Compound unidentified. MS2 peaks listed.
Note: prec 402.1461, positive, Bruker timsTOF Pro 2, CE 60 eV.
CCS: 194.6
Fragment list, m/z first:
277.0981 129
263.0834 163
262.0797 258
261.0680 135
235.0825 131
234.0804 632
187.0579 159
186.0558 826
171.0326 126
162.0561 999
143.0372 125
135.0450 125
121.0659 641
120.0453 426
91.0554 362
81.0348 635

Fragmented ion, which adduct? [M+H]+. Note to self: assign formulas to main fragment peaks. 277.0981 C17H13N2O2+, 263.0834 C16H11N2O2+, 171.0326 C10H5NO2+, 162.0561 C9H8NO2+, 121.0659 C8H9O+, 120.0453 C7H6NO+, 91.0554 C7H7+, 81.0348 C5H5O+. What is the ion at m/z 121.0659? C8H9O+. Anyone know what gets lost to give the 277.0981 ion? C6H7NO2. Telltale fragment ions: 91.0554 = benzyl/tropylium. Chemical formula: C23H19N3O4. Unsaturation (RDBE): 16. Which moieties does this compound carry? lactam; phenol; methoxy; benzene ring; furan; pyrazole. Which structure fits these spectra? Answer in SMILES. COc1cccc(C2c3c(-c4ccccc4O)n[nH]c3C(=O)N2Cc2ccco2)c1. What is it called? 5-[(furan-2-yl)methyl]-3-(2-hydroxyphenyl)-4-(3-methoxyphenyl)-1H,4H,5H,6H-pyrrolo[3,4-c]pyrazol-6-one.
